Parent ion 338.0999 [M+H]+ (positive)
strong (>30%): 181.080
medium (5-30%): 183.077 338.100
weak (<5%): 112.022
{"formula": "C15H19N3O2S2", "rdbe": "8", "smiles": "CCOC(=O)c1csc(C2CCCN2Cc2csc(C)n2)n1", "instrument": "Bruker timsTOF Pro 2", "collision_energy": "20 eV", "ccs": "173.2"}
